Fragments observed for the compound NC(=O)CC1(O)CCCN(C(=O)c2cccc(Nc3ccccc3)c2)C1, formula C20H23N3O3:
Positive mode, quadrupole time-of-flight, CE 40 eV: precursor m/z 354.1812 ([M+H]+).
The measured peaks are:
96.0812 = 0.09 "C6H10N+"
141.1020 = 0.02 "C7H13N2O+"
167.0734 = 0.24 "C12H9N+"
168.0809 = 1.00 "C12H10N+"
196.0760 = 0.69 "C13H10NO+"
